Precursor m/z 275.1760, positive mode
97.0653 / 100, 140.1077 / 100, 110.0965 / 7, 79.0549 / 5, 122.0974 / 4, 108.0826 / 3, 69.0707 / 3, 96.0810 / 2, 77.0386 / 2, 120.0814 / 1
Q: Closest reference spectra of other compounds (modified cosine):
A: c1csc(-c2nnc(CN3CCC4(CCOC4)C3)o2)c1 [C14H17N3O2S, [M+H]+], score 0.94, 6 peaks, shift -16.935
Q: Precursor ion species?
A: [M+H]+
Q: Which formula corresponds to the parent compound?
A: C16H22N2O2
Q: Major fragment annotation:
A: 140.1077 C8H14NO+, 110.0965 C7H12N+, 97.0653 C6H9O+
Q: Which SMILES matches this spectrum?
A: c1ccc(NC(=O)CN2CCC3(CCOC3)C2)cc1C
Q: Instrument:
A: Bruker timsTOF Pro 2
Q: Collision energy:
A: 40 eV
Q: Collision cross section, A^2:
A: 171.8
